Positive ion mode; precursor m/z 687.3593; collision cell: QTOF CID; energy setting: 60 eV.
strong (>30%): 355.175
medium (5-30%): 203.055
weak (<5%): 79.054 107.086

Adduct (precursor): [2M+Na]+. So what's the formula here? C17H24N4O3. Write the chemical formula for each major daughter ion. 355.175 C17H24N4NaO3+; 107.086 C8H11+; 79.054 C6H7+. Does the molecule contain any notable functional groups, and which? nitrile, pyrimidine. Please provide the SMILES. CCOC1CC(Nc2c(C#N)c(=O)n(C)c(=O)n2C)C12CCCC2.
